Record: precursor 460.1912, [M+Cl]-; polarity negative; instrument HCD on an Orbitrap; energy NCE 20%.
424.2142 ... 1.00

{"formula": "C26H27N5O", "groups": "tertiary amine; nitrile; benzene ring; pyridine; morpholine; imidazole", "smiles": "Cc1c(Cc2ccccc2)c(NCCN2CCOCC2)n2c(nc3ccccc32)c1C#N"}
